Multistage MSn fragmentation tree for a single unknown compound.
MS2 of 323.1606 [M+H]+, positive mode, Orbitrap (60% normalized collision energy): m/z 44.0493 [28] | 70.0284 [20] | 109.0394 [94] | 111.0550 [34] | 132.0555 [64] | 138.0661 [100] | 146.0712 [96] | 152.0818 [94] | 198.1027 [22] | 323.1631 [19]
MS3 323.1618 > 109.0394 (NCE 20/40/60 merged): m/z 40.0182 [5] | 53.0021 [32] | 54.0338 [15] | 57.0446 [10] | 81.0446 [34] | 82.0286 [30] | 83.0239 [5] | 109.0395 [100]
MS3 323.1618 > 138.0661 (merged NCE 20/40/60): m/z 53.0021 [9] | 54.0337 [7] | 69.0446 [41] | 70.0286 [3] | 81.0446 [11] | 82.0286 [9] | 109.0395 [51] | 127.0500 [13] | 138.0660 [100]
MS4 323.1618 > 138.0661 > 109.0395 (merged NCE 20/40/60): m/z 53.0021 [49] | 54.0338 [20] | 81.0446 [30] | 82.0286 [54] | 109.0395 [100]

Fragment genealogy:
C17H19N6O+ -(C12H14N4)-> C5H5N2O+
C17H19N6O+ -(C11H11N3)-> C6H8N3O+ -(CH3N)-> C5H5N2O+
Elemental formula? C17H18N6O
Best-matching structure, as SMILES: COc1ccnc(N2CC3CN(c4ccc(C#N)cn4)CC3C2)n1
Any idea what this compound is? 6-[5-(4-methoxypyrimidin-2-yl)-octahydropyrrolo[3,4-c]pyrrol-2-yl]pyridine-3-carbonitrile
